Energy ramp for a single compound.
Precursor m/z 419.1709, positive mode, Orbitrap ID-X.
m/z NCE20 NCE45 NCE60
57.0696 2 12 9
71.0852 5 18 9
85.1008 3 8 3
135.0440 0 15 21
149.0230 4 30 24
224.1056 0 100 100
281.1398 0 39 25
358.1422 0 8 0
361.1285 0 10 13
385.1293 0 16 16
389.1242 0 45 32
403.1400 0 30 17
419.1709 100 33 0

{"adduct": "[M+H]+", "formula": "C23H22N4O4", "smiles": "COc1cc(C(=O)Nc2ccc(-c3cn4ccc(C)nc4n3)cc2)cc(OC)c1OC"}
